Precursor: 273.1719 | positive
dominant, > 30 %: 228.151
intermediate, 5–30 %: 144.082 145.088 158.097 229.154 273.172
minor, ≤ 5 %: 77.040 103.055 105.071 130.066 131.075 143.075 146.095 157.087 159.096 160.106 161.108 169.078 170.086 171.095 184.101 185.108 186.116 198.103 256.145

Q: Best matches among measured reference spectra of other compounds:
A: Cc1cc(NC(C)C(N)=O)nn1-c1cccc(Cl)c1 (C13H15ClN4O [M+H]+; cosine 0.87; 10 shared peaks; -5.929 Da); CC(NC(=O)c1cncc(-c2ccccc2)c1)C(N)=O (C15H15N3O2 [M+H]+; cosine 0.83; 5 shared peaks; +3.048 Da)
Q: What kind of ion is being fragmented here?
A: [M+H]+
Q: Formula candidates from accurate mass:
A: C15H20N4O (+3.4 ppm), C14H25ClN2O (-3.4 ppm), C8H17FN10 (+9.0 ppm); 11 CHNOPSFCl formulas within 10 ppm
Q: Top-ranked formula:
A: C15H20N4O
Q: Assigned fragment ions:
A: 228.151 C14H18N3+; 185.108 C12H13N2+; 170.086 C11H10N2+; 105.071 C8H9+
Q: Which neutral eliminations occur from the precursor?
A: CH3NO (formamide (or NH3 + CO)) to 228.151
Q: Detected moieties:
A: amide, benzene ring, pyrazole
Q: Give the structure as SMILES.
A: Cc1cc(C)cc(-n2nc(NC(C)C(N)=O)cc2C)c1
Q: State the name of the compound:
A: 2-{[1-(3,5-dimethylphenyl)-5-methyl-1H-pyrazol-3-yl]amino}propanamide
Q: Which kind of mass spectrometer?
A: Bruker timsTOF Pro 2
Q: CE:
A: 20/40/60 eV combined
Q: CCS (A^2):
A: 169.2
